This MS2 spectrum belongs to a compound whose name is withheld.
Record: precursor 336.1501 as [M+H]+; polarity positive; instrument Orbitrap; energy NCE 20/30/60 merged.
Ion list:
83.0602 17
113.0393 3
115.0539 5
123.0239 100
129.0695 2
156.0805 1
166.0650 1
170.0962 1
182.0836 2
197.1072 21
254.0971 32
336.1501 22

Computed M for [M+H]+: 336.1501 - 1.0073 = 335.1428
22 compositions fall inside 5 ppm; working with C20H18FN3O (-1.7 ppm; RDBE 13).
The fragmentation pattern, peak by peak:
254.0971 C16H13FNO+, loss of C4H6N2
197.1072 C13H13N2+, loss of C7H6FNO
123.0239 C7H4FO+, loss of C13H15N3
115.0539 C9H7+, loss of C11H12FN3O
83.0602 C4H7N2+, loss of C16H12FNO
Interpreted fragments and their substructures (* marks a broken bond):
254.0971 *C1CN(C(=O)c2ccccc2F)Cc2ccccc21
197.1072 *Cc1ccccc1C(C*)c1cnn(C)c1
123.0239 *C(=O)c1ccccc1F
83.0602 *c1cnn(C)c1
Compound: Cn1cc(C2CN(C(=O)c3ccccc3F)Cc3ccccc32)cn1; Formula: C20H18FN3O
